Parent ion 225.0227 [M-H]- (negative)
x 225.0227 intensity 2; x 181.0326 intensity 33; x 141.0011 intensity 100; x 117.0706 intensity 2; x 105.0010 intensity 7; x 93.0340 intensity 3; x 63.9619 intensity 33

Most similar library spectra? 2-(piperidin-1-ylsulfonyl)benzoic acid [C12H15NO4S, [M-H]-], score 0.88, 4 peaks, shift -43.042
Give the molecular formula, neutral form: C10H10O4S
Losses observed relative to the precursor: CO2 (carbon dioxide) to 181.0326
From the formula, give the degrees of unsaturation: 6
Structure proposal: O=C(O)C1(S(=O)(=O)c2ccccc2)CC1
MS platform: Orbitrap ID-X
CE: stepped or merged NCE 15/20/60
